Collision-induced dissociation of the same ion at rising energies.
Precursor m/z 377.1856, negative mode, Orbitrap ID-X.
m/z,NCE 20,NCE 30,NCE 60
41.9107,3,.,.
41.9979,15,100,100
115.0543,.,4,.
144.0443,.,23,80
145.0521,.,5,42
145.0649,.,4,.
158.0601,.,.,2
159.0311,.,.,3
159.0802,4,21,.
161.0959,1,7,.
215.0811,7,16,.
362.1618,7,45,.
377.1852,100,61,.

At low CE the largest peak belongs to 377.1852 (C23H25N2O3-); by high CE, 41.9979 (CNO-) is largest.
adduct	[M-H]-
fragments	362.1618 C22H22N2O3-, 215.0811 C12H11N2O2-, 159.0802 C11H11O-, 145.0521 C9H7NO-, 144.0443 C9H6NO-, 41.9979 CNO-
formula	C23H26N2O3
class	Indoles and derivatives / Indoles
smiles	COc1ccc2[nH]cc(CCNC(=O)C3(c4ccccc4)CCOCC3)c2c1
